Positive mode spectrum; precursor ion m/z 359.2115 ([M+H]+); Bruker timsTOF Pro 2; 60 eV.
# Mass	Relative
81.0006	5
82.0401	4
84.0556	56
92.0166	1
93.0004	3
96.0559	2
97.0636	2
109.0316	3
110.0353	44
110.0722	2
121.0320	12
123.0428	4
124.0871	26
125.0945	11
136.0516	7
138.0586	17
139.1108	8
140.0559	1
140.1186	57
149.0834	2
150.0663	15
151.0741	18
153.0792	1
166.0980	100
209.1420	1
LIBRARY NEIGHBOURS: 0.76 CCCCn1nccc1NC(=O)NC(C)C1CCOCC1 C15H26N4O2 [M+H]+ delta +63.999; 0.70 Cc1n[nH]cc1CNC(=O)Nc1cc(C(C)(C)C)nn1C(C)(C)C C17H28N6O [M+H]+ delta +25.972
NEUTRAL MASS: 358.2039
FORMULA: C16H30N4O3S
FRAGMENTS: 166.0980 C8H12N3O+; 140.1186 C7H14N3+; 138.0586 C4H12NO2S+; 121.0320 C4H9O2S+; 109.0316 C3H9O2S+; 81.0006 CH5O2S+
SMILES: CCS(=O)(=O)CCNC(=O)Nc1cc(C(C)(C)C)nn1C(C)(C)C
